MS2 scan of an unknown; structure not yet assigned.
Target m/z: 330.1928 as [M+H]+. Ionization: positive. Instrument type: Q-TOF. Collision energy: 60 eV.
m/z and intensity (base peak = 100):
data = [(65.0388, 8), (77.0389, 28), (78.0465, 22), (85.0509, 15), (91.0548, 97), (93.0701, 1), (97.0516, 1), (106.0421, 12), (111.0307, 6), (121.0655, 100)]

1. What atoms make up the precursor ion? C17H24N5O2+
2. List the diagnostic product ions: 91.0548 = benzyl/tropylium, 77.0389 = phenyl
3. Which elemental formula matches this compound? C17H23N5O2
4. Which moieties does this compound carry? methoxy; urea; benzene ring
5. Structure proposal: COc1cccc(CNC(=O)Nc2ncn(C3CCCCC3)n2)c1
